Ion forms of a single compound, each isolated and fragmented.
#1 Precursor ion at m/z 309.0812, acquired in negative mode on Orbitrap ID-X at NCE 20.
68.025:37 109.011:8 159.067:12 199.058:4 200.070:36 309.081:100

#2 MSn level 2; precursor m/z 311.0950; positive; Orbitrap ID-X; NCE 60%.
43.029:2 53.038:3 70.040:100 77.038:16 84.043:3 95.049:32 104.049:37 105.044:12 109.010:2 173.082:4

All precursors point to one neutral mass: 310.0885 from 309.0812 as [M-H]-; 310.0877 from 311.0950 as [M+H]+.
FORMULA: C16H14N4OS
FRAGMENTS: from the [M-H]- precursor, 200.070 C10H8N4O-, 199.058 C13H11S-, 109.011 C6H5S-, 68.025 C2H2N3-
SMILES: O=C(Nn1cnnc1)C(Sc1ccccc1)c1ccccc1
